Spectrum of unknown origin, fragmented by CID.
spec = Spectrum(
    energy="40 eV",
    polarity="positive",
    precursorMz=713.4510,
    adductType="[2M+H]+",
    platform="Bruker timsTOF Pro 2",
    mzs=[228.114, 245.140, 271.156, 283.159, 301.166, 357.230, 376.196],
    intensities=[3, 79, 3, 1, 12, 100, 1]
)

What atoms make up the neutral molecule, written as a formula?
C20H28N4O2
Q: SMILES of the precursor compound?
Cc1nc(C(=O)NC2CCOC(C)(C)C2)nn1-c1ccccc1C(C)C
